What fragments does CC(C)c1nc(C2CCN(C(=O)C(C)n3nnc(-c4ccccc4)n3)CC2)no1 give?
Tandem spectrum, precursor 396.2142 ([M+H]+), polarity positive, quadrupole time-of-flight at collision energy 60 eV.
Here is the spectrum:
222.161(14) C12H20N3O+
179.119(9) C10H15N2O+
152.082(38) C7H10N3O+
137.108(11) C8H13N2+
135.092(13) C8H11N2+
126.103(57) C6H12N3+
124.088(19) C6H10N3+
109.076(100) C6H9N2+
108.081(14) C7H10N+
107.061(14) C6H7N2+
104.050(60)
95.060(9) C5H7N2+
92.049(33) C6H6N+
82.065(64) C5H8N+
81.045(9) C4H5N2+
80.050(22) C5H6N+
CCS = 197.9
